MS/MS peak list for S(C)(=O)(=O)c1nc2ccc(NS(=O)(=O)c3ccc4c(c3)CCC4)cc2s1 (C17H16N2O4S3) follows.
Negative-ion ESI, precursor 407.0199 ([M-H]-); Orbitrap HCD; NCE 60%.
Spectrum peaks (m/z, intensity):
[57.975, 12]; [147.002, 9] (C7H3N2S-); [148.009, 55] (C7H4N2S-); [149.017, 14] (C7H5N2S-); [162.025, 6]; [163.033, 9]; [181.033, 3] (C9H9O2S-); [236.053, 7]; [237.061, 100]; [263.064, 15]
[264.072, 4]; [265.080, 12]; [279.096, 4]; [327.026, 86] (C16H11N2O2S2-); [328.034, 8] (C16H12N2O2S2-); [329.041, 40] (C16H13N2O2S2-); [343.057, 7]; [407.020, 5] (C17H15N2O4S3-)
